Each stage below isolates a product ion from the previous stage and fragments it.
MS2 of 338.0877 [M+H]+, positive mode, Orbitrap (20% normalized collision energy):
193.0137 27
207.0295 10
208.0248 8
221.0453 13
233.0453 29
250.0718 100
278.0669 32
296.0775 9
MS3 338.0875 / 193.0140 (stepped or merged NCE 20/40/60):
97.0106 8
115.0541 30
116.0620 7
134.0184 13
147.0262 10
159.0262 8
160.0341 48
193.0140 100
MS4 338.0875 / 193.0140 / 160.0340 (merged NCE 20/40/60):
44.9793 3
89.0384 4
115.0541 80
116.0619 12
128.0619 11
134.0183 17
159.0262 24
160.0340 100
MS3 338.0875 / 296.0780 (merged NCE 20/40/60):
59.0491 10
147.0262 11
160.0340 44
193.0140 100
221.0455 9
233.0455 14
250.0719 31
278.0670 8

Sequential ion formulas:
C16H20NO3S2+, minus C6H11NO3 gives C10H9S2+, minus HS gives C10H8S+
C16H20NO3S2+, minus C2H2O gives C14H18NO2S2+
{"formula": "C16H19NO3S2", "smiles": "CC(=O)OC(C)(C)C(=O)NCCc1ccc(-c2cccs2)s1"}
